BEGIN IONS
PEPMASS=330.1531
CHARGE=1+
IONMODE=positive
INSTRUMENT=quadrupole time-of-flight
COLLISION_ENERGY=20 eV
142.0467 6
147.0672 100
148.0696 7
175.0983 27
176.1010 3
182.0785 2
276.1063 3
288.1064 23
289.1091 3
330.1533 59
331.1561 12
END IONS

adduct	[M+H]+
candidate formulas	C17H17F2N5 (+1.9 ppm), C13H22F3NO5 (+2.5 ppm), C11H19N7O5 (+3.2 ppm), C9H21F2N7O2S (+3.9 ppm); 44 CHNOPSFCl formulas within 10 ppm
formula	C17H17F2N5
smiles	c1(N2CCN(c3ccc(F)cc3F)CCC2C)cnc(C#N)cn1
